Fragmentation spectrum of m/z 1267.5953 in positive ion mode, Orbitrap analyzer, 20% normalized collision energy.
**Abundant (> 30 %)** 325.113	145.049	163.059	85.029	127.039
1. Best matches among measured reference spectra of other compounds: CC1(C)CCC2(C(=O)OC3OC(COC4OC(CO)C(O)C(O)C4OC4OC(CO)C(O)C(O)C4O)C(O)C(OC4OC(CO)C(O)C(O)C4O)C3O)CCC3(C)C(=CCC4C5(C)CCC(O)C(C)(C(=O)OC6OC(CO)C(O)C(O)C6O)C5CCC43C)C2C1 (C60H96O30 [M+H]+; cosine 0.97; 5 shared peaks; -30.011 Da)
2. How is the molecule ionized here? [M+H]+
3. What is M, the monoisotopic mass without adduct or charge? 1266.5881
4. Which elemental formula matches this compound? C59H94O29
5. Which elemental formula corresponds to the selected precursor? C59H95O29+
6. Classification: Prenol lipids / Terpene glycosides
7. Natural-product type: Terpenoids / Triterpenoids
8. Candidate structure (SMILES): CC1(C)CCC2(C(=O)OC3OC(COC4OC(CO)C(O)C(O)C4OC4OC(CO)C(O)C(O)C4O)C(O)C(OC4OC(CO)C(O)C(O)C4O)C3O)CCC3(C)C(=CCC4C5(C)CCC(OC6OCC(O)C(O)C6O)C(C)(C(=O)O)C5CCC43C)C2C1
9. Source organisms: Dianthus versicolor, Dianthus japonicus and others
